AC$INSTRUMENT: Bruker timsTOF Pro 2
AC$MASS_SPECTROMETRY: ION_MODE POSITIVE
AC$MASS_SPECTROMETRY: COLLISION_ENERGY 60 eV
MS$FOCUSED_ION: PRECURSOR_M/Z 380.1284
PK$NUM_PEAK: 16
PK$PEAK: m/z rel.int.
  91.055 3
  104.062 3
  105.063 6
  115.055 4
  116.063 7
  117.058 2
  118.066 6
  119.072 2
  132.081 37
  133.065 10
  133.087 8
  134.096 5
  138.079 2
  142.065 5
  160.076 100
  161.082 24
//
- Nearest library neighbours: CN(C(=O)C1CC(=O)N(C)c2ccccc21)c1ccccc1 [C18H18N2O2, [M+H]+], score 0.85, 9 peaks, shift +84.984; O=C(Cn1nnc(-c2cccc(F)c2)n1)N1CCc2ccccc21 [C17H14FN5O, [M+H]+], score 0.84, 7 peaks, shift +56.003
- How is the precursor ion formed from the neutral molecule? [M+H]+
- Possible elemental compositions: C14H28ClF2NO2S2 (-1.8 ppm), C17H21N3O5S (+2.5 ppm), C12H19ClF5N5O (+3.4 ppm); 119 CHNOPSFCl formulas within 10 ppm
- Formula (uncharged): C17H21N3O5S
- For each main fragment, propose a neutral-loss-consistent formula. 160.076 C10H10NO+; 142.065 C10H8N+; 134.096 C9H12N+; 133.065 C9H9O+; 132.081 C9H10N+; 118.066 C8H8N+; 116.063 C9H8+; 115.055 C9H7+
- Total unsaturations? 9
- What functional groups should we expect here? carboxylic acid, aniline nitrogen, sulfonamide, benzene ring, pyrazole
- Propose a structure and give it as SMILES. CN(c1cccc(CCC(=O)O)c1)S(=O)(=O)c1cnn(C2CCOC2)c1
- Exam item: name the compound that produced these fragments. 3-{3-[N-methyl-1-(oxolan-3-yl)-1H-pyrazole-4-sulfonamido]phenyl}propanoic acid
